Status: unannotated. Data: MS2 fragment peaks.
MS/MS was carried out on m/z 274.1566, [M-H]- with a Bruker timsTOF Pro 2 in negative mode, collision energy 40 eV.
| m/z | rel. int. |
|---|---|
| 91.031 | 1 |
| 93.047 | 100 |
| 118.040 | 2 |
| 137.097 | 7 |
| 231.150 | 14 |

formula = C15H21N3O2
smiles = NC(=O)c1cccc(NC(=O)CCC2CCCCC2)n1
